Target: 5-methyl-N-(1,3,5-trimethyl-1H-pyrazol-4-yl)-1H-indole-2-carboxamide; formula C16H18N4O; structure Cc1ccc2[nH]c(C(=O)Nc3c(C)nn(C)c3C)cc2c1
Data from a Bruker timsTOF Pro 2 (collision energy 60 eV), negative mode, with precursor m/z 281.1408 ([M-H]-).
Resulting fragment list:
productMz <- c(114.036, 115.043, 129.059, 130.066)
int <- c(4, 16, 51, 100)
annotation <- c("C8H4N-", "C8H5N-", "C9H7N-", "C9H8N-")
